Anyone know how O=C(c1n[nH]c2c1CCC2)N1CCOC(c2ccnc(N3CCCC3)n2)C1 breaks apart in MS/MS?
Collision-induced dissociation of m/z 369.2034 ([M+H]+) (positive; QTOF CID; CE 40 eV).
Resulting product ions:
strong (>30%): 178.098 [C9H12N3O+] 135.056 [C7H7N2O+] 235.156 [C12H19N4O+] 134.072 [C7H8N3+]
medium (5-30%): 192.114 [C10H14N3O+] 164.118 [C9H14N3+] 369.205 [C19H25N6O2+]
weak (<5%): 298.166
CCS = 184.4
